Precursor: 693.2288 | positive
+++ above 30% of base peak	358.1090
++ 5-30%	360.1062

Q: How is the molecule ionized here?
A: [2M+Na]+
Q: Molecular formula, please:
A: C17H21NO4S
Q: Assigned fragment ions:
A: 358.1090 C17H21NNaO4S+
Q: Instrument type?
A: Bruker timsTOF Pro 2
Q: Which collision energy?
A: 40 eV
Q: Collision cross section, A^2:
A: 251.2
